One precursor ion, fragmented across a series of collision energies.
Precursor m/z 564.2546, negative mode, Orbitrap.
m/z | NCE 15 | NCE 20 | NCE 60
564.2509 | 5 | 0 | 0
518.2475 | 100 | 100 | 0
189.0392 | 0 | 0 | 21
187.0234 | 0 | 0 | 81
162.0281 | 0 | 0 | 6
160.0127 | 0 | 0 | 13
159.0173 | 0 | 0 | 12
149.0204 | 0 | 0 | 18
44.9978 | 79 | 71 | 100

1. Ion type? [M+HCOO]-
2. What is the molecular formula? C25H32F3N7O2
3. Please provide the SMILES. CC(=O)N1CCN(CCOc2ccc(C3CCN(C4=Nn5c(nnc5C(F)(F)F)CC4)CC3)cc2)CC1
